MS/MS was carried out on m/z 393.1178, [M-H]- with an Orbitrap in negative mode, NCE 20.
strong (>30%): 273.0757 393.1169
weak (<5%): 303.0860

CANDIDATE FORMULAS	C14H21F6N2O2P (+1.5 ppm), C14H27N4O3PS2 (-2.9 ppm), C19H22O9 (-3.3 ppm), C13H21ClF2N8S (-4.0 ppm); 84 CHNOPSFCl formulas within 5 ppm
FORMULA	C19H22O9
NP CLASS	Polyketides > Chromanes
NAME	Aloeresin B
SMILES	CC(=O)Cc1cc(=O)c2c(C)cc(O)c(C3OC(CO)C(O)C(O)C3O)c2o1
MAIN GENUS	Aloe
